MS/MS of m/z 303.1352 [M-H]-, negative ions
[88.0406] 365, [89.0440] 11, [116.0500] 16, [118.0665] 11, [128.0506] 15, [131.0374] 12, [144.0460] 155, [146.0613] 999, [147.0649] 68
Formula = C16H20N2O4
Fragments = 146.0613 C9H8NO-, 144.0460 C9H6NO-, 88.0406 C3H6NO2-
Rdbe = 8
Smiles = CN(CC(=O)O)C(=O)CCCN1C(=O)CCc2ccccc21
Instrument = Bruker timsTOF Pro 2
Collision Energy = 40 eV
Ccs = 173.6
